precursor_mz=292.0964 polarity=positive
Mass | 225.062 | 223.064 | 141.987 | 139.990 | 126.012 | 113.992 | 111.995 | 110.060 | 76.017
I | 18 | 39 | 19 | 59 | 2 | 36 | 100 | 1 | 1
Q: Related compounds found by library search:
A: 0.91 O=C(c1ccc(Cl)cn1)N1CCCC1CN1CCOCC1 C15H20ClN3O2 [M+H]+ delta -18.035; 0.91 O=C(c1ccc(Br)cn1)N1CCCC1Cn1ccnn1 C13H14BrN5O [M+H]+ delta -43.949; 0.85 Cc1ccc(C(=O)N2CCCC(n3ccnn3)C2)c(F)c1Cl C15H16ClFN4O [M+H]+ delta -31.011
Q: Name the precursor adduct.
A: [M+H]+
Q: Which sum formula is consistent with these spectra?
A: C13H14ClN5O
Q: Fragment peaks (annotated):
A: 223.064 C11H12ClN2O+; 139.990 C6H3ClNO+; 111.995 C5H3ClN+
Q: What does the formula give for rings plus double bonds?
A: 9
Q: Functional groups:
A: amide, pyridine, pyrrolidine, aryl chloride
Q: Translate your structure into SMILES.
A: C1(Cn2ccnn2)CCCN1C(=O)c1ccc(Cl)cn1
Q: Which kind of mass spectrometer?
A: Bruker timsTOF Pro 2
Q: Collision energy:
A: 40 eV
Q: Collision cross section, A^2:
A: 159.8
